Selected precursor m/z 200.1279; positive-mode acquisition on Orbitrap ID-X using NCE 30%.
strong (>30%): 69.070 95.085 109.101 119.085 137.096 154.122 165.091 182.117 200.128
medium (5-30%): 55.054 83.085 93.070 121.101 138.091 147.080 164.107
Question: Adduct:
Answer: [M+H]+
Question: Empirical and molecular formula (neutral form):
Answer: C10H17NO3
Question: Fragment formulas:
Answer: 182.117 C10H16NO2+, 165.091 C10H13O2+, 154.122 C9H16NO+, 137.096 C9H13O+, 119.085 C9H11+, 109.101 C8H13+, 95.085 C7H11+, 69.070 C5H9+
Question: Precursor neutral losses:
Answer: H2O (water) to 182.117; CH2O2 (formic acid (or H2O + CO)) to 154.122
Question: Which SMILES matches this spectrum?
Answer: C1(=O)CC(C(=O)O)CC(CC(C)C)N1
